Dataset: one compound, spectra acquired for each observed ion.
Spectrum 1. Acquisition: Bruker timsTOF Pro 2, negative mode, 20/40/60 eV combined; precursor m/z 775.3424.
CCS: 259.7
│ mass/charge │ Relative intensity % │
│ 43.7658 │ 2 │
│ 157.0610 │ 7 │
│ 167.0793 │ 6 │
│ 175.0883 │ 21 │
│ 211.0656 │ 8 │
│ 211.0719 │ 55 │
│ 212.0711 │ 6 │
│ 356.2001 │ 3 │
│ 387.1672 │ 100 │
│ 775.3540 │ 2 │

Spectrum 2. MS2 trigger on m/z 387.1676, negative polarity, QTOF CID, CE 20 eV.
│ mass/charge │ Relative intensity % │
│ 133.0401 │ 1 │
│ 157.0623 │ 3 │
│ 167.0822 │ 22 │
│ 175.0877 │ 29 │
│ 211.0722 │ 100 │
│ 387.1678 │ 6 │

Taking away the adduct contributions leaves 388.1748 from 775.3424 as [2M-H]-, 388.1749 from 387.1676 as [M-H]-.
{"formula": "C19H24N4O5", "fragments": "from the [M-H]- precursor, 211.0722 C9H11N2O4-, 175.0877 C10H11N2O-, 167.0822 C8H11N2O2-", "smiles": "CCCn1c(=O)n(CCC(=O)N2CCNC(=O)C2CC(=O)O)c2ccccc21"}
